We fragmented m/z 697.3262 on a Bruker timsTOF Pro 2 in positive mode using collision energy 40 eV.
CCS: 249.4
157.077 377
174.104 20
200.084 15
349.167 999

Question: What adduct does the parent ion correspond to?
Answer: [2M+H]+
Question: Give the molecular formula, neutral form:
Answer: C20H20N4O2
Question: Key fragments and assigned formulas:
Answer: 349.167 C20H21N4O2+; 157.077 C10H9N2+
Question: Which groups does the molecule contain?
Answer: amide, benzene ring, pyrazole
Question: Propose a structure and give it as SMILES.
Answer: CCc1cccc(NC(=O)C(=O)NCc2cccc(-n3cccn3)c2)c1
Question: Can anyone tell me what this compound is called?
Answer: N-(3-ethylphenyl)-N'-{[3-(1H-pyrazol-1-yl)phenyl]methyl}ethanediamide
